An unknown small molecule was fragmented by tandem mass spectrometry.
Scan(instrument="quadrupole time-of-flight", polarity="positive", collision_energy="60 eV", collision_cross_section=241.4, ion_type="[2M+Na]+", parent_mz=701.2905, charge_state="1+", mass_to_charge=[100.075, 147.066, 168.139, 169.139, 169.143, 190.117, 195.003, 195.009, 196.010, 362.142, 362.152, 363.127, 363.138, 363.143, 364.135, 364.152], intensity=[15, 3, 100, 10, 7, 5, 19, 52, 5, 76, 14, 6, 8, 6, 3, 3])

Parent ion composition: C34H50N2NaO8S2+. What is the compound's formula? C17H25NO4S. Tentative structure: CC(C1CC1)N(C)C(=O)CCCOc1ccc(S(C)(=O)=O)cc1.
